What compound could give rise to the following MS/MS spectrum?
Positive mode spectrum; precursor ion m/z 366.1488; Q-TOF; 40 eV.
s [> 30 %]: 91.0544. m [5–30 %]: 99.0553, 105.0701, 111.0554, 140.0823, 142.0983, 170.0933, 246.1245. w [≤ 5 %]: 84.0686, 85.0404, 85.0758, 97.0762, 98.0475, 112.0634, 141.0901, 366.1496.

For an [M+H]+ ion, the uncharged species has mass 366.1488 - 1.0073 = 365.1415 Da.
Of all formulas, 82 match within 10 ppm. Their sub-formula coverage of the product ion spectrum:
C10H23N9O2S2 -0.2 ppm, 96%
C15H17F2N7O2 +0.9 ppm, 96%
C17H23N3O4S +1.6 ppm, 96%
C17H23N3O4S and C10H23N9O2S2 explain the fragments about equally well. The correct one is C17H23N3O4S (+1.6 ppm, RDBE 8).
Given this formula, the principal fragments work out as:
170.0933 C7H12N3O2+, loss of C10H12O2S
142.0983 C6H12N3O+, loss of C11H12O3S
140.0823 C6H10N3O+, loss of C11H14O3S
111.0554 C5H7N2O+, loss of C12H17NO3S
99.0553 C4H7N2O+, loss of C13H17NO3S
97.0762 C5H9N2+, loss of C12H15NO4S
85.0758 C4H9N2+, loss of C13H15NO4S
Give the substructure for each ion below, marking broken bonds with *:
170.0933 *N1CCN2C(=O)C(=O)NCC2C1
Correct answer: CC(C)(C)c1ccccc1S(=O)(=O)N1CCN2C(=O)C(=O)NCC2C1 with formula C17H23N3O4S
Isomers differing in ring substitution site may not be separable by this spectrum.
